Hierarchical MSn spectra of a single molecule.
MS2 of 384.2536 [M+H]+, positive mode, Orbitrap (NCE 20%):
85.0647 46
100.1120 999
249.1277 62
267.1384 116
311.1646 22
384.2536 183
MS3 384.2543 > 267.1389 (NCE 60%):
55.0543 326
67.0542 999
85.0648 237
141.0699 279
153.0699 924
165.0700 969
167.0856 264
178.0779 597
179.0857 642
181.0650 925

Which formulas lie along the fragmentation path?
C24H34NO3+ -(C6H15NO)-> C18H19O2+
FORMULA	C24H33NO3
SMILES	CCN(CC)CCOC(=O)C(Cc1cccc2ccccc12)CC1CCCO1
NAME	nafronyl
